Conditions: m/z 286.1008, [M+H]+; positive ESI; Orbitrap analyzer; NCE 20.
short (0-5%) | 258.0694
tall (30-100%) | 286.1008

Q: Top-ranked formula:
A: C15H15N3OS
Q: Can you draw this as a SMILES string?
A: CCOc1ccc(Nc2ncnc3sc(C)cc23)cc1
